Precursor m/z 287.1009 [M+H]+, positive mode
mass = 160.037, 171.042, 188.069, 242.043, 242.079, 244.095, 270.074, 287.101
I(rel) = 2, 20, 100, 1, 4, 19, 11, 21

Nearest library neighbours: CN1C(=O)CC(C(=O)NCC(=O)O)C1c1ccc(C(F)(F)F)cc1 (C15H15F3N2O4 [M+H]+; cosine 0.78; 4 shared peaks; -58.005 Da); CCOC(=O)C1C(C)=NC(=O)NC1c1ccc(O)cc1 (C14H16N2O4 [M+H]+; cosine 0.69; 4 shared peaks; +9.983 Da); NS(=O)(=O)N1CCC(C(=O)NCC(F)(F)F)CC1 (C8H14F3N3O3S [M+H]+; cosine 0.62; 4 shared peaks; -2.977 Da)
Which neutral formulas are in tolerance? C10H14F4N2O3 (-1.5 ppm), C8H19N2O7P (+2.2 ppm), C9H15N6O3P (-2.5 ppm), C13H13F3N2O2 (+2.5 ppm), C13H16F2N2OS (-5.3 ppm); 37 CHNOPSFCl formulas within 10 ppm
Anyone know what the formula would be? C13H13F3N2O2
For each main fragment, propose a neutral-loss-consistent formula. 270.074 C13H11F3NO2+, 244.095 C12H13F3NO+, 242.079 C12H11F3NO+, 188.069 C9H9F3N+, 171.042 C9H6F3+
Losses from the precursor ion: H3N (ammonia) to 270.074, CHNO (isocyanic acid) to 244.095, CH3NO (formamide (or NH3 + CO)) to 242.079
Library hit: 1-ethyl-5-oxo-2-(3,4,5-trifluorophenyl)pyrrolidine-3-carboxamide
Structure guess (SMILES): CCN1C(=O)CC(C(N)=O)C1c1cc(F)c(F)c(F)c1
Instrument: Bruker timsTOF Pro 2
Energy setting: 20 eV
CCS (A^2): 162.4
